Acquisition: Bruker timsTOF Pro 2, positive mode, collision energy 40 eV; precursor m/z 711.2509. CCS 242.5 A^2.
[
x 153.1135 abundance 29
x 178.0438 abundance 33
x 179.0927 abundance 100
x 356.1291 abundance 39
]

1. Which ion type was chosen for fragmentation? [2M+H]+
2. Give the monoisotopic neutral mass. 355.1215
3. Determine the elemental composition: C16H17N7OS
4. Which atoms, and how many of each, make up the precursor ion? C32H35N14O2S2+
5. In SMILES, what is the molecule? Cn1c(CNC(=O)Nc2nc(-c3cccnc3)cs2)nnc1C1CC1
6. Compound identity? 3-[(5-cyclopropyl-4-methyl-4H-1,2,4-triazol-3-yl)methyl]-1-[4-(pyridin-3-yl)-1,3-thiazol-2-yl]urea
